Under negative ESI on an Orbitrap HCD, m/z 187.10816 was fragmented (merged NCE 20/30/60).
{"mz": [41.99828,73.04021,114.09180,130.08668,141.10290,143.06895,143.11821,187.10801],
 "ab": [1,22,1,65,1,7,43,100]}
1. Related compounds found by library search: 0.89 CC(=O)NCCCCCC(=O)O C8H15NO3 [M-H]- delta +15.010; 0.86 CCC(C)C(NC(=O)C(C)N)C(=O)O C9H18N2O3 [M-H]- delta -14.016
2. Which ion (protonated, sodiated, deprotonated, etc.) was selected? [M-H]-
3. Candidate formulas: C8H16N2O3 (-3.5 ppm)
4. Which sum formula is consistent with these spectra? C8H16N2O3
5. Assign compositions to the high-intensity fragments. 143.11821 C7H15N2O-, 130.08668 C6H12NO2-, 73.04021 C2H5N2O-
6. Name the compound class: Organic acids and derivatives > Carboxylic acids and derivatives
7. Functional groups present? carboxylic acid; amide; primary amine
8. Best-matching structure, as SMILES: CC(C)CC(NC(=O)CN)C(=O)O
9. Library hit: Glycyl-L-leucine
